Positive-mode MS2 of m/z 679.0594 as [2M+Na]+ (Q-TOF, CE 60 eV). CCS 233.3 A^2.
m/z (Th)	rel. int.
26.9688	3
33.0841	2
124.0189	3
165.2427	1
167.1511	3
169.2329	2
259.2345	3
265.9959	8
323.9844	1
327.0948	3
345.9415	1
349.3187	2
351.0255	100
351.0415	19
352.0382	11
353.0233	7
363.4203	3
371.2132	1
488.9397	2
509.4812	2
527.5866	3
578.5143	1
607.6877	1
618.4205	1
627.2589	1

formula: C13H13FN2O3S2
rdbe: 8
smiles: CC1CC(NC(=O)c2cc(F)c[nH]2)c2ccsc2S1(=O)=O
